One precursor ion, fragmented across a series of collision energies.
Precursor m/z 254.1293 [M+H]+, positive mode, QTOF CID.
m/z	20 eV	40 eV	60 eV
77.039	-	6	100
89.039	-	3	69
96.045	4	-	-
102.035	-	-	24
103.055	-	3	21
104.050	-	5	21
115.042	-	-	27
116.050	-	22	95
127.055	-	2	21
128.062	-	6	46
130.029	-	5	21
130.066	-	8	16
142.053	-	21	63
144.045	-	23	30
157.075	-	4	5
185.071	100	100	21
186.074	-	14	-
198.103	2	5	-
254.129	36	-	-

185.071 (C11H9N2O+) rules the low-energy spectrum, and 77.039 (C6H5+) rules the high-energy one.
Question: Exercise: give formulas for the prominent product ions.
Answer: 185.071 C11H9N2O+; 142.053 C9H6N2+; 77.039 C6H5+
Question: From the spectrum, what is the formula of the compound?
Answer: C15H15N3O
Question: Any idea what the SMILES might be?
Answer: c1ccccc1-c1nn(C)cc1C(=O)N(C)CC#C
